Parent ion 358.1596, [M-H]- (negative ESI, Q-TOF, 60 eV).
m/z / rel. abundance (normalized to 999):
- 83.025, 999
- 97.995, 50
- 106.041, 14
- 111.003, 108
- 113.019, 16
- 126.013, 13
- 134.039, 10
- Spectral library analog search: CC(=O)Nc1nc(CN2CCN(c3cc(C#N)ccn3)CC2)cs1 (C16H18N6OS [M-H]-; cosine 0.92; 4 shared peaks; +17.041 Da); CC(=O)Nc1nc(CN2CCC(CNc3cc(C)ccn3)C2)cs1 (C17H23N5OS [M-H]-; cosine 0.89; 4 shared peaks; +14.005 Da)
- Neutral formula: C19H25N3O2S
- Molecular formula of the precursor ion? C19H24N3O2S-
- Key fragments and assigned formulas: 111.003 C4H3N2S-; 97.995 C3H2N2S-
- Structure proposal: CC(=O)Nc1nc(CN2CC(c3cc(C)ccc3C)OCC2C)cs1
